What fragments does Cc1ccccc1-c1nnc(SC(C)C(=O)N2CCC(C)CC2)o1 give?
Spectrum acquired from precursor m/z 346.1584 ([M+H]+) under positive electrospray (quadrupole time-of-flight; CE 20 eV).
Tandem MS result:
346.159: 31 C18H24N3O2S+; 249.052: 4; 247.054: 50 C12H11N2O2S+; 229.101: 9; 187.087: 100; 186.095: 5 C9H16NOS+;
154.123: 18 C9H16NO+; 131.085: 4; 126.128: 21 C8H16N+; 119.049: 8 C8H7O+; 100.112: 10 C6H14N+; 98.096: 43 C6H12N+
